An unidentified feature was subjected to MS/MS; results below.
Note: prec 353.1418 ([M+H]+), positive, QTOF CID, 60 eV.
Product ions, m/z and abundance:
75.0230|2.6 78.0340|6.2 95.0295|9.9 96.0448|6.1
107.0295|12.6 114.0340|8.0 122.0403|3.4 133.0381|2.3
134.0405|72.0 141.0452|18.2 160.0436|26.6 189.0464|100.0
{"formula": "C19H17FN4O2", "smiles": "O=C(c1ccn(-c2ccccc2F)n1)N1CCC(Oc2ccccn2)C1"}
